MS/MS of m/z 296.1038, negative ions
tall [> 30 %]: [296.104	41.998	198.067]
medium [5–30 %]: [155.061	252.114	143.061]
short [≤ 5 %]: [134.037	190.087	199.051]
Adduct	[M-H]-
Formula	C16H15N3O3
Diagnostic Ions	41.998 = cyanate
Smiles	O=C(NCC1(C(=O)O)CC1)c1ccc(-c2ccccn2)nc1
Instrument	Orbitrap ID-X, MSn scans merged into one pseudo-MS2
Collision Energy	merged NCE 20/30/40/60
